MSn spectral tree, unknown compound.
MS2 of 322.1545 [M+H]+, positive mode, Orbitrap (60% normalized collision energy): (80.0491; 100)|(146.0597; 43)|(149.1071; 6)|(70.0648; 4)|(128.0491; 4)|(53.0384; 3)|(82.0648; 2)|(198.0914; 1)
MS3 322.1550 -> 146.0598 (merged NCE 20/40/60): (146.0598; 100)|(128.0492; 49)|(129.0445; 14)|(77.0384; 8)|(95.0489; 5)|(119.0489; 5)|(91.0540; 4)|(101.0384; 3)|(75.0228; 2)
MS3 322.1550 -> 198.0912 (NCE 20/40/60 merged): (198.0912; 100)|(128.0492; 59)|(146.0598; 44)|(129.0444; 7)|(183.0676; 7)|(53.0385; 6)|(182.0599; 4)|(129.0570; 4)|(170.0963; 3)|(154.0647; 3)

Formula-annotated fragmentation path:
C19H20N3O2+ -(C10H12N2O)-> C9H8NO+
C19H20N3O2+ -(C6H8N2O)-> C13H12NO+
Q: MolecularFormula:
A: C19H19N3O2
Q: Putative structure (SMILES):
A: O=C(Cn1cccc1)N1CCC(Oc2ccc3ccccc3n2)C1
Q: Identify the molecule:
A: 2-(1H-pyrrol-1-yl)-1-(3-(quinolin-2-yloxy)pyrrolidin-1-yl)ethanone
